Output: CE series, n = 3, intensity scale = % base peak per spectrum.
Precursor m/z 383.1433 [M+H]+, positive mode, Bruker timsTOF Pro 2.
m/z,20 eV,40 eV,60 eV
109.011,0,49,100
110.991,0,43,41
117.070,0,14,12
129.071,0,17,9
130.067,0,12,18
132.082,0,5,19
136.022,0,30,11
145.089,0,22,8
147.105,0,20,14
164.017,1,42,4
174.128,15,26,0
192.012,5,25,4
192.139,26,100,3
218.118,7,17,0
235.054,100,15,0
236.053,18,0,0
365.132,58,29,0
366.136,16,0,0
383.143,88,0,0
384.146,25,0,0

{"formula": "C21H22N2O3S", "smiles": "C(C)c1ccc(C2CN(C(=O)Cc3coc(-c4cccs4)n3)CCO2)cc1"}
